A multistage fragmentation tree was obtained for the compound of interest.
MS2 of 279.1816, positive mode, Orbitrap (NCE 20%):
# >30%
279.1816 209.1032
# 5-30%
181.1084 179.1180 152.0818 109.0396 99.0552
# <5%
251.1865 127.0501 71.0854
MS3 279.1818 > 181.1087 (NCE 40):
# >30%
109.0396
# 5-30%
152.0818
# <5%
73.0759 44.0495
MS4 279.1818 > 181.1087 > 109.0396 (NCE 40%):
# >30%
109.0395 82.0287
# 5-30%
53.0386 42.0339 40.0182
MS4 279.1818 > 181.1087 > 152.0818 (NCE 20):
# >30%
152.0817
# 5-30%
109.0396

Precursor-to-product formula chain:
C14H23N4O2+ -(C6H10O)-> C8H13N4O+ -(C3H8N2)-> C5H5N2O+
C14H23N4O2+ -(C6H10O)-> C8H13N4O+ -(CH3N)-> C7H10N3O+
Which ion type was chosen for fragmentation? [M+H]+. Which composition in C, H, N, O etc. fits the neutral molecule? C14H22N4O2. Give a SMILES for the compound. CCC(CC)n1ncc(C(=O)N2CCNC(=O)C2)c1C.
